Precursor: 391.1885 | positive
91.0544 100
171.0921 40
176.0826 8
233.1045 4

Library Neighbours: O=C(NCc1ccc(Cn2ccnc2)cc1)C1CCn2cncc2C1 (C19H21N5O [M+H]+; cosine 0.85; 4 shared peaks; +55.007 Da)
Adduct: [M+H]+
Neutral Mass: 390.1804
Formula: C21H22N6O2
Precursor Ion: C21H23N6O2+
Fragments: 176.0826 C9H10N3O+; 171.0921 C11H11N2+; 91.0544 C7H7+
Diagnostic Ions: 91.0544 = benzyl/tropylium
Smiles: c1cnc(C(=O)NCc2ccc(Cn3ccnc3)cc2)cc1N1CCNC(=O)C1
Instrument: Bruker timsTOF Pro 2
Collision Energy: 40 eV
Ccs: 203.9
